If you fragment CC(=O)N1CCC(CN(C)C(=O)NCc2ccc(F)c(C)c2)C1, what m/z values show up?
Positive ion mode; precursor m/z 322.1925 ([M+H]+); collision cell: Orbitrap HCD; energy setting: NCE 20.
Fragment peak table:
major (over 30%): m/z 157.134 [C8H17N2O+]
moderate (5 to 30%): m/z 123.060 [C8H8F+]
minor (up to 5%): m/z 141.102 [C7H13N2O+] 322.193 [C17H25FN3O2+]
